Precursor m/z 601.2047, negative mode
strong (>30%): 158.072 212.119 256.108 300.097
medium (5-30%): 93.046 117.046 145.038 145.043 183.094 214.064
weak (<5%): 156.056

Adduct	[2M-H]-
Formula	C15H15N3O4
Groups	carboxylic acid, amide, pyridine, piperidine, pyrimidine
Smiles	O=C(O)C1CCCN(C(=O)c2cnc3ccccn3c2=O)C1
Name	1-{4-oxo-4H-pyrido[1,2-a]pyrimidine-3-carbonyl}piperidine-3-carboxylic acid
Instrument	Bruker timsTOF Pro 2
Collision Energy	60 eV
Ccs	226.1
